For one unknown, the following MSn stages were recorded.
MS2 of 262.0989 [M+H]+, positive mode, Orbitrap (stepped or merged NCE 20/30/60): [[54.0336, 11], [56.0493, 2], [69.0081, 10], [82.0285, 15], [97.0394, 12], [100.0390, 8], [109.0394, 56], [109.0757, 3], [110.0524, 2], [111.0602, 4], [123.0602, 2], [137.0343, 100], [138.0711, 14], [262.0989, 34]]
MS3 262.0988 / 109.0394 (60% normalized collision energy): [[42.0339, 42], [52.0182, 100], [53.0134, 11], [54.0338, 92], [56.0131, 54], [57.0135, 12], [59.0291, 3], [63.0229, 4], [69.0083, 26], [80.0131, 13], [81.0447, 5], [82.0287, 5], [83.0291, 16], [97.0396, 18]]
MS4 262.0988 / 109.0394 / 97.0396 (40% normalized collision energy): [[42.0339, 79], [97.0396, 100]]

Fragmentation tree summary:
C13H13FN3O2+, minus C8H8FNO gives C5H5N2O+, minus C gives C4H5N2O+
Q: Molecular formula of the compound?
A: C13H12FN3O2
Q: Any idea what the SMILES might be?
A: Cc1cc(NC(=O)Cn2cccnc2=O)ccc1F
